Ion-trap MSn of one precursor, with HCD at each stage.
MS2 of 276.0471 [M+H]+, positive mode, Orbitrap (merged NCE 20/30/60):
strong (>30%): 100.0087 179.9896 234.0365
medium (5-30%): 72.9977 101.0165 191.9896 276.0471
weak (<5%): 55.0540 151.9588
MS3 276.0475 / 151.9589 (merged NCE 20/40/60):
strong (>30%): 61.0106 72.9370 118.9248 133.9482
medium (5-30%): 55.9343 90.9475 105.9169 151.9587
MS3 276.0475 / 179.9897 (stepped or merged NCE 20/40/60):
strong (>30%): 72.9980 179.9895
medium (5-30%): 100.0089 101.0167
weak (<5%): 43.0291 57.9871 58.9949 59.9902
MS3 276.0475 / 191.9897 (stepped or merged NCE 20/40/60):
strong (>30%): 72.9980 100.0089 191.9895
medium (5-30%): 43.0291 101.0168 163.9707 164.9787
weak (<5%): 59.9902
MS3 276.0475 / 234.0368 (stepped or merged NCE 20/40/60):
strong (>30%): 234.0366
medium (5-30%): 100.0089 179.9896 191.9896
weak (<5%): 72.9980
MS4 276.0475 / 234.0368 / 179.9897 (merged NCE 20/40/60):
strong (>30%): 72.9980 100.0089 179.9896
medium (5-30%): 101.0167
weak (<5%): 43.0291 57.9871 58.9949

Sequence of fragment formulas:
C9H14N3O3S2+, minus C6H8O gives C3H6N3O2S2+
C9H14N3O3S2+, minus C5H8O gives C4H6N3O2S2+
C9H14N3O3S2+, minus C2H2O gives C7H12N3O2S2+, minus C4H6 gives C3H6N3O2S2+
formula	C9H13N3O3S2
smiles	CC(=O)Nc1ncc(S(=O)(=O)NCC2CC2)s1
